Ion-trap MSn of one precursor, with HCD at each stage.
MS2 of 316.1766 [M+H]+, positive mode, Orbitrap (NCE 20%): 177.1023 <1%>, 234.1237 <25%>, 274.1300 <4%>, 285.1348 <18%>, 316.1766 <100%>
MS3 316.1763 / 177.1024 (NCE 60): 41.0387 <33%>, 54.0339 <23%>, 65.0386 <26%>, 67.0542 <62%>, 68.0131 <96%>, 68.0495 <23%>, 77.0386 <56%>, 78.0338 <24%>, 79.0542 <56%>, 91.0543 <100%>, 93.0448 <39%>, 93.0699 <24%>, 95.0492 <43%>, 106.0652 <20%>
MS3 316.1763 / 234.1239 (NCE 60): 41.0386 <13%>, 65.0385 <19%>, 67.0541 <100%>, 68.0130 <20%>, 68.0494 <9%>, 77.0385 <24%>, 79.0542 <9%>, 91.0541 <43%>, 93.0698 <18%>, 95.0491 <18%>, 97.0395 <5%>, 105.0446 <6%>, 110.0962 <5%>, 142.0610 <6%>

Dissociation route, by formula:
C16H22N5O2+, minus C4H6N2 gives C12H16N3O2+
Formula:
C16H21N5O2
Translate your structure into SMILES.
Cc1cnn(C2CC3CCC(C2)N3c2cc(=O)n(C)c(=O)[nH]2)c1
